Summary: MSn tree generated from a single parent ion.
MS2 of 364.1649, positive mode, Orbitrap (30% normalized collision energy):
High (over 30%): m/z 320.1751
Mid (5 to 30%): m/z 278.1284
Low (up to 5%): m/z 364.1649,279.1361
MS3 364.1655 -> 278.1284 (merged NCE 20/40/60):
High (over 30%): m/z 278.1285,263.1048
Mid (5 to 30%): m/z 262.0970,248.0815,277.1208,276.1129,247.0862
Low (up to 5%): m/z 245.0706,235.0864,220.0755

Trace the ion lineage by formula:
C21H22N3O3+ -(C4H6O2)-> C17H16N3O+
- Which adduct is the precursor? [M+H]+
- Chemical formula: C21H21N3O3
- Predicted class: Quinolines and derivatives / Quinoline carboxylic acids
- Which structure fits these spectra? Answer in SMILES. CNc1ncc(-c2ccc3c(=O)c(C(=O)O)cn(C4CC4)c3c2C)cc1C
- Annotated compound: Ozenoxacin
